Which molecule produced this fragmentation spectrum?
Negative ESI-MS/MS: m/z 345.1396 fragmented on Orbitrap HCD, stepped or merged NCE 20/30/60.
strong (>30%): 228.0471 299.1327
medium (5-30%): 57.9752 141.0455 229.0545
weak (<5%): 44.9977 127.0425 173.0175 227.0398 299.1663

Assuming [M+HCOO]-, subtracting the adduct gives 345.1396 - 44.9982 = 300.1414 Da for the neutral.
My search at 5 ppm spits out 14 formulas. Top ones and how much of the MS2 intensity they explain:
C17H26Cl2 +0.8 ppm, 88%
C16H20N4S +1.8 ppm, 99%
C8H24N6O2S2 +3.9 ppm, 93%
Selected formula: C16H20N4S (error +1.8 ppm, RDBE 9).
Fragment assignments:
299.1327 C16H19N4S-, loss of formic acid from the adduct (CH2O2)
229.0545 C11H9N4S-, loss of C6H12O2
These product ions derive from CC(C)CCSc1nnc(-c2c[nH]c3ccccc23)n1C, molecular formula C16H20N4S.
